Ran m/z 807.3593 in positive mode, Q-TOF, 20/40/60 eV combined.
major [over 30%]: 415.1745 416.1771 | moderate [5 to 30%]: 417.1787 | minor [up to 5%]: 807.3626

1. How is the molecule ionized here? [2M+Na]+
2. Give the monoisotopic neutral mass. 392.1848
3. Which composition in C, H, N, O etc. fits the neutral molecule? C22H24N4O3
4. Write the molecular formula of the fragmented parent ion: C44H48N8NaO6+
5. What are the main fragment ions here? 415.1745 C22H24N4NaO3+
